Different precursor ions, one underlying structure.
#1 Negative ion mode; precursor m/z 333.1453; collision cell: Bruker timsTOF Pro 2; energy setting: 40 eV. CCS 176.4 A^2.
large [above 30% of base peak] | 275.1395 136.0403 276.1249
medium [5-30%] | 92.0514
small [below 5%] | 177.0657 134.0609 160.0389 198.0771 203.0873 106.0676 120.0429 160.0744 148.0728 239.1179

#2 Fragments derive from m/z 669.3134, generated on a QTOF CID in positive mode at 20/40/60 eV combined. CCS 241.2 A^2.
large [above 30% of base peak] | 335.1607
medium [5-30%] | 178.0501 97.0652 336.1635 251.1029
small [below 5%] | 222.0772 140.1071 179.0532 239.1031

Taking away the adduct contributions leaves 334.1526 from 333.1453 as [M-H]-, 334.1531 from 669.3134 as [2M+H]+.
Elemental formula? C17H22N2O5
Peak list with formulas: from the [2M+H]+ precursor, 335.1607 C17H23N2O5+; 251.1029 C12H15N2O4+; 178.0501 C9H8NO3+; 97.0652 C6H9O+
In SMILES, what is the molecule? NC(=O)COc1cccc(C(=O)N2CCOC3(CCCOC3)C2)c1
